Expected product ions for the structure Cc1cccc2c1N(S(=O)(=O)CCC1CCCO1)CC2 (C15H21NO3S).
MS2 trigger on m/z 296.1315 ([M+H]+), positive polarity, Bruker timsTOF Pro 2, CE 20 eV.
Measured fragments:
Mz <- c(81.0701, 132.0812, 133.0889, 146.0968, 163.0427, 180.0476, 232.1698, 296.1328)
i <- c(5, 7, 100, 9, 8, 4, 13, 6)
Collision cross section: 167.9
